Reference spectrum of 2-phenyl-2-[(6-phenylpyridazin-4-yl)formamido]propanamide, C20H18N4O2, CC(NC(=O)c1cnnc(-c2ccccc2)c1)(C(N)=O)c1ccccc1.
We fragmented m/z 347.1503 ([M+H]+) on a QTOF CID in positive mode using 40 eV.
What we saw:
104.050	21	C7H6N+
144.081	26
156.070	15	C10H8N2+
157.076	11	C10H9N2+
158.062	24	C10H8NO+
171.092	71
199.087	12
200.083	25	C11H10N3O+
257.108	13
258.102	10	C17H12N3+
259.117	15
274.134	23	C18H16N3+
275.120	56
287.106	25
302.130	100	C19H16N3O+
CCS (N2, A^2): 189.7
